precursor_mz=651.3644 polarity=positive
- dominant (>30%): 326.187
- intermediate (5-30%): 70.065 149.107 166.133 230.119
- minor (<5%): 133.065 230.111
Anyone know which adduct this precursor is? [2M+H]+
Formula: C19H23N3O2
Which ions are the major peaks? 326.187 C19H24N3O2+; 230.119 C14H16NO2+; 166.133 C9H16N3+; 149.107 C9H13N2+; 70.065 C4H8N+
Key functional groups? amide, benzene ring, pyrrolidine, pyrazole
Predicted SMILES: Cc1n[nH]c(C)c1C1CCCN1C(=O)Cc1ccc2c(c1)CCO2
Instrument: Bruker timsTOF Pro 2
CE: 20/40/60 eV combined
CCS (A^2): 242.3
